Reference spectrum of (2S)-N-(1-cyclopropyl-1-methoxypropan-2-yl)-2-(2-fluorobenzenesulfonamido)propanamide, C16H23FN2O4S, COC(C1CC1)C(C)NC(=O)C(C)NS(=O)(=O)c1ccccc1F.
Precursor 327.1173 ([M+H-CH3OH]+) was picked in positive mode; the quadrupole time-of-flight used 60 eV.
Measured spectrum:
- 74.0152;7 = C6H2+
- 75.0229;20 = C6H3+
- 79.0543;8 = C6H7+
- 81.0698;7 = C6H9+
- 95.0292;100 = C6H4F+
- 98.0966;8 = C6H12N+
- 123.0357;8
- 158.9913;9 = C6H4FO2S+
